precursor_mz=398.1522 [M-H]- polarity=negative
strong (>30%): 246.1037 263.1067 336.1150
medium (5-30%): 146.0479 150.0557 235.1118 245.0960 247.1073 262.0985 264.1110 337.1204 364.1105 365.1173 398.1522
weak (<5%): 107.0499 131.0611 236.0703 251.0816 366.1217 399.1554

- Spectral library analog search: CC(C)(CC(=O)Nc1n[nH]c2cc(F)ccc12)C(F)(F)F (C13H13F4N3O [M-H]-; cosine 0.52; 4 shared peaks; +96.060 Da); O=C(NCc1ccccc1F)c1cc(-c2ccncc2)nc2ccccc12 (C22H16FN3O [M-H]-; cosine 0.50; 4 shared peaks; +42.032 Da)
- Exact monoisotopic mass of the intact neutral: 399.1583
- What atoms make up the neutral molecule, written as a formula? C24H21N3O3
- Assign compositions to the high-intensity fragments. 365.1173 C23H15N3O2-; 364.1105 C23H14N3O2-; 336.1150 C22H14N3O-; 262.0985 C16H12N3O-; 246.1037 C16H12N3-; 150.0557 C8H8NO2-; 146.0479 C8H6N2O-; 131.0611 C8H7N2-
- Which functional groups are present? amide, methoxy, benzene ring
- Structural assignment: COc1cccc(C(=O)Nc2ccc(C)cc2-c2nc3ccc(C)cc3nc2O)c1
- Which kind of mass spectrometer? Bruker timsTOF Pro 2
- Which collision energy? 40 eV
- CCS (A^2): 206.4
